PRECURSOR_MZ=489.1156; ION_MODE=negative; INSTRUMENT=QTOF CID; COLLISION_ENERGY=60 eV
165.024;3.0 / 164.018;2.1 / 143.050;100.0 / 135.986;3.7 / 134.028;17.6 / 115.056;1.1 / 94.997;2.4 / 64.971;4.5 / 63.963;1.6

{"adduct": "[M+HCOO]-", "neutral_mass": "444.1177", "candidate_formulas": "C22H24N2O4S2 (-0.8 ppm), C27H22Cl2N2 (+3.1 ppm), C21H29ClO4S2 (-4.9 ppm), C25H17F5O2 (+5.7 ppm); 303 CHNOPSFCl formulas within 10 ppm", "formula": "C22H24N2O4S2", "fragments": "143.050 C10H7O-; 135.986 C6H2NOS-; 134.028 C4H8NO2S-; 64.971 HO2S-", "smiles": "O=C(Cc1ccc(S(=O)(=O)N2CCCC2)s1)NCCOc1ccc2ccccc2c1"}
